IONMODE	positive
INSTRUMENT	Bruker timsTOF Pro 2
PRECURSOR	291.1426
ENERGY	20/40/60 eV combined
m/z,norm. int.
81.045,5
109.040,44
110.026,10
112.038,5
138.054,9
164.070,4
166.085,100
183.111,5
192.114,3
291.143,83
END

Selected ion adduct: [M+H]+
Exact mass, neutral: 290.1354
Which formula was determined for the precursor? C12H18F3N4O+
Seeing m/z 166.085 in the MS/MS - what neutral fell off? C5H7N3O
Formula: C12H17F3N4O
Tentative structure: Cc1ncc(C(=O)NC2CCN(CC(F)(F)F)CC2)[nH]1
